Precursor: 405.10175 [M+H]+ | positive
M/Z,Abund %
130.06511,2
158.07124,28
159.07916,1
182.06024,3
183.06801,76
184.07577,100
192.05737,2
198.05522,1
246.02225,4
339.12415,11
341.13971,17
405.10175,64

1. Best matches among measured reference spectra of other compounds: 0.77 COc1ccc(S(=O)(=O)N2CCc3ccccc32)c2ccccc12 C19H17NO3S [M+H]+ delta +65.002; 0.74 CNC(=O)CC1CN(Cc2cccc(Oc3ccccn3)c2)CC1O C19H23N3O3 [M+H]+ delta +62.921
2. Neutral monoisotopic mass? 404.0943
3. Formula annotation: C21H16N4O3S
4. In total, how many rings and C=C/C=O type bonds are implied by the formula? 16
5. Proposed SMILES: CN1C(=O)c2cccc3c(S(=O)(=O)Nc4cc(-c5ccccc5)[nH]n4)ccc1c23
6. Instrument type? Orbitrap ID-X
7. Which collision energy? 20% (normalized)
